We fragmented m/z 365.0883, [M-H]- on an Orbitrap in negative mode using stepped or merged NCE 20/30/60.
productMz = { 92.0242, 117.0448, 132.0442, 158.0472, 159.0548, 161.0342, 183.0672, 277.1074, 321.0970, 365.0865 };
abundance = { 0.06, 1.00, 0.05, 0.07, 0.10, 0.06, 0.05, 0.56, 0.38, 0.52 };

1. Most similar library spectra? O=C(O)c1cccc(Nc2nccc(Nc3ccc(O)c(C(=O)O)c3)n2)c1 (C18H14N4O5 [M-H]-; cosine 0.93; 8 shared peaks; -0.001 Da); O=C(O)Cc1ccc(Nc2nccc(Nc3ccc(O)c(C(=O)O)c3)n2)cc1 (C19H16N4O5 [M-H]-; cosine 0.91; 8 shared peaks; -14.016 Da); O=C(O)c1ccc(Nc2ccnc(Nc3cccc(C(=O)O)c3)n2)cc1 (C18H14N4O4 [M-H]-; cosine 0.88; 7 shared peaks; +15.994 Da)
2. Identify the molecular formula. C18H14N4O5
3. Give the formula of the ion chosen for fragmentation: C18H13N4O5-
4. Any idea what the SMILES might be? O=C(O)c1ccc(Nc2nccc(Nc3ccc(O)c(C(=O)O)c3)n2)cc1
5. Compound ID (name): 5-))2-(4-Carboxyanilino)pyrimidin-4-yl(amino(-2-hydroxybenzoic acid
